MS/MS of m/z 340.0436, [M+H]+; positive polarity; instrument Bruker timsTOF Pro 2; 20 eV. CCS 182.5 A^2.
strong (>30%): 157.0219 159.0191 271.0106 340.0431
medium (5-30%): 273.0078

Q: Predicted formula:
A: C13H11ClFN5OS
Q: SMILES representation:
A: Fc1cccc(Cl)c1CCSc1nnc(Cn2cncn2)o1
